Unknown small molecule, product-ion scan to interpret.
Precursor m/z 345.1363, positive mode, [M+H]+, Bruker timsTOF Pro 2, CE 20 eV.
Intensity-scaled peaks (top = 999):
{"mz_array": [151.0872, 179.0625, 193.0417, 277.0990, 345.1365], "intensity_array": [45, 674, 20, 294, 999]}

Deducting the [M+H]+ adduct from the precursor gives 345.1363 - 1.0073 = 344.1290 Da.
formula_candidates=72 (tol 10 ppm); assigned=C17H17FN4O3; error=+1.6 ppm; rdbe=11
Peak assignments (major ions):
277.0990 C14H14FN2O3+, loss of C3H4N2
179.0625 C9H8FN2O+, loss of C8H10N2O2
Which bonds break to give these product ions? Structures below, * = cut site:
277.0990 *CC1CCOC1c1nc(-c2ccc(F)c(OC)c2)no1
Spectrum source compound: c1nccn1CC1CCOC1c1nc(-c2ccc(F)c(OC)c2)no1, C17H17FN4O3.
